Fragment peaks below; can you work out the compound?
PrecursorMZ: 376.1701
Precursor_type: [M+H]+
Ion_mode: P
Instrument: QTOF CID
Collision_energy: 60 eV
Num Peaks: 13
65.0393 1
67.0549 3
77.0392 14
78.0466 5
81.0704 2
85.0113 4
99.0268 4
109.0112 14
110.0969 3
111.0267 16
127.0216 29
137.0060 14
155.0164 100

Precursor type [M+H]+; M(neutral) = 376.1701 - 1.0073 = 375.1628 Da.
Taking C19H25N3O3S from the 81 candidates at 10 ppm (+3.1 ppm error, RDBE 9).
Major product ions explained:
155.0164 C7H7O2S+, loss of C12H19N3O
137.0060 C7H5OS+, loss of C12H21N3O2
127.0216 C6H7OS+, loss of C13H19N3O2
111.0267 C6H7S+, loss of C13H19N3O3
109.0112 C6H5S+, loss of C13H21N3O3
These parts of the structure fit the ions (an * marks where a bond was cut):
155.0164 *Cc1cc(C(=O)O)sc1C
137.0060 *Cc1cc(C(*)=O)sc1C
127.0216 *C(=O)c1cc(*)c(C)s1
111.0267 *Cc1cc(*)sc1C
Formula C19H25N3O3S - structure Cc1sc(C(=O)O)cc1CN1CC2CCCC2(c2nc(C(C)C)no2)C1.
